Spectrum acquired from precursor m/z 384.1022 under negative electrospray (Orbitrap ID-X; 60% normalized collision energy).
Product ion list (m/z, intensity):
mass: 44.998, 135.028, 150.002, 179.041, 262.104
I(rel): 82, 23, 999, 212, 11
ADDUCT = [M+HCOO]-
NEUTRAL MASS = 339.1041
PRECURSOR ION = C19H18N3O4S-
FRAGMENTS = 179.041 C9H9NOS-; 150.002 C7H4NOS-
FORMULA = C18H17N3O2S
RDBE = 12
GROUPS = amide, thioether, benzene ring
SMILES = o1c(CSc2ccc(NC(=O)CC)cc2)nnc1-c1ccccc1
NAME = N-(4-{[(5-PHENYL-1,3,4-OXADIAZOL-2-YL)METHYL]SULFANYL}PHENYL)PROPANAMIDE
